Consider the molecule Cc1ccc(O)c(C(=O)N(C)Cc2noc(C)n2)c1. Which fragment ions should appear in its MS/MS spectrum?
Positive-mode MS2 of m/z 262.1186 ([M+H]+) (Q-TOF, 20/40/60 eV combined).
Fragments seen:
**Tall [>30%]** 77.039; 135.044
**Medium [5-30%]** 79.055; 107.050; 128.082
